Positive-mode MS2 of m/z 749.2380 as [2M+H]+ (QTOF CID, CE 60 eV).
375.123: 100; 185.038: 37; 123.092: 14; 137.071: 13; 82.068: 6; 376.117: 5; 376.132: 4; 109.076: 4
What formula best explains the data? C16H18N6O3S
Report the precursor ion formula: C32H37N12O6S2+
Double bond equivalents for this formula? 11
Translate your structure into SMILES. Cc1c(NS(=O)(=O)c2cn3c(n2)CCCC3)cccc1-n1cn[nH]c1=O
